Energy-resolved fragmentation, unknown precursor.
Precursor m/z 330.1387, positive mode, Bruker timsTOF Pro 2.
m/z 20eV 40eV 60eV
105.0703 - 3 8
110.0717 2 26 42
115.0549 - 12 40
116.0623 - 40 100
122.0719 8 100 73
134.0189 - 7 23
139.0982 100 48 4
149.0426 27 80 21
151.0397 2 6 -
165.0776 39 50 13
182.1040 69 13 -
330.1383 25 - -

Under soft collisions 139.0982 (C6H11N4+) leads; under hard collisions 116.0623 (C9H8+) leads.
ADDUCT: [M+H]+
FRAGMENTS: 182.1040 C7H12N5O+, 165.0776 C7H9N4O+, 149.0426 C9H9S+, 139.0982 C6H11N4+, 134.0189 C8H6S+, 122.0719 C6H8N3+, 116.0623 C9H8+, 115.0549 C9H7+
FORMULA: C16H19N5OS
SMILES: O=C(NCc1nnc2n1CCC2)NC1CCSc2ccccc21
